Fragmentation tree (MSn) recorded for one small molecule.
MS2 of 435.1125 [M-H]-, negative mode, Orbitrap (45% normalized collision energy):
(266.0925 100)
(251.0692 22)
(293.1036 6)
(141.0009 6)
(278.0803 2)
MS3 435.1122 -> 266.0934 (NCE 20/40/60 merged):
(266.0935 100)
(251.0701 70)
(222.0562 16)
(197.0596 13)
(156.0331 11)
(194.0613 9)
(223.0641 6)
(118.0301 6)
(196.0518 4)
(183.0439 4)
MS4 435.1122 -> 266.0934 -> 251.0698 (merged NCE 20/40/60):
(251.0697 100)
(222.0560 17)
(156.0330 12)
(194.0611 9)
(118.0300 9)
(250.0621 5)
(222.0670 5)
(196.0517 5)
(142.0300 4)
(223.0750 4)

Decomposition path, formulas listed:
C22H19N4O4S- -(C7H7NO2S)-> C15H12N3O2- -(CH3)-> C14H9N3O2-
Which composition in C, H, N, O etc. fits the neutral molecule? C22H20N4O4S
What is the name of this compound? 2-(4-methoxyphenyl)-7-(phenylsulfonyl)-5,6,7,8-tetrahydropyrazolo[1,5-a]pyrido[4,3-d]pyrimidin-9(1H)-one
Give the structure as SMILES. COc1ccc(-c2cc3nc4c(c(=O)n3[nH]2)CN(S(=O)(=O)c2ccccc2)CC4)cc1
